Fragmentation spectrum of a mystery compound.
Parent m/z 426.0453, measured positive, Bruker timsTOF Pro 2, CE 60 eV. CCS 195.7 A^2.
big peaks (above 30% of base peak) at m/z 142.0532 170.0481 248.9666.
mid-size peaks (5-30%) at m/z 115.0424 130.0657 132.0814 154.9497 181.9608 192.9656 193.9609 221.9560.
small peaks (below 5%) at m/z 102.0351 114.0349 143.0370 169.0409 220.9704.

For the [M+H]+ case the neutral comes to 426.0453 - 1.0073 = 425.0380 Da.
The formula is C20H16BrN3O3 (+1.2 ppm, RDBE 14).
Fragment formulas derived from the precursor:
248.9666 C10H6BrN2O+, loss of C10H11NO2
170.0481 C10H6N2O+, loss of C10H11BrNO2
154.9497 C6H4Br+, loss of C14H13N3O3
142.0532 C9H6N2+, loss of C11H11BrNO3
115.0424 C8H5N+, loss of C12H12BrN2O3
The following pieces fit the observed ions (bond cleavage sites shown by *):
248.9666 *C(=O)c1cnn(-c2ccc(Br)cc2)c1
170.0481 *C(=O)c1cnn(-c2ccc(*)cc2)c1
154.9497 *c1ccc(Br)cc1
142.0532 *c1ccc(-n2cc(*)cn2)cc1
Matched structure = 2-[1-(4-bromophenyl)-1H-pyrazole-4-carbonyl]-1,2,3,4-tetrahydroisoquinoline-3-carboxylic acid, C20H16BrN3O3, O=C(O)C1Cc2ccccc2CN1C(=O)c1cnn(-c2ccc(Br)cc2)c1
Why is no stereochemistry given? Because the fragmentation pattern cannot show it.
